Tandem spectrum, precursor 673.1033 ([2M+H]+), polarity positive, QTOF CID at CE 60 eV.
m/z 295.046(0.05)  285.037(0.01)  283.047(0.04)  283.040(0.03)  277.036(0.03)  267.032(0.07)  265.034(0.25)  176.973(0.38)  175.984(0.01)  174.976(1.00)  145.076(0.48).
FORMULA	C16H11ClF2N2O2
NAME	5-(3-chloro-2,4-difluorobenzoyl)-2,3,4,5-tetrahydro-1H-1,5-benzodiazepin-2-one
SMILES	N1(C(=O)c2ccc(F)c(Cl)c2F)CCC(=O)Nc2ccccc21
